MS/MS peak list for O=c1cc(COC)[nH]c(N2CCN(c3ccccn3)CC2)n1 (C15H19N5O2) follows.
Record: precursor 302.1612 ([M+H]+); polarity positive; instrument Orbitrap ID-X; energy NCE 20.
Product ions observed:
121.076: 19 (C7H9N2+) | 147.092: 3 (C9H11N2+) | 182.092: 26 (C8H12N3O2+) | 302.161: 100 (C15H20N5O2+)
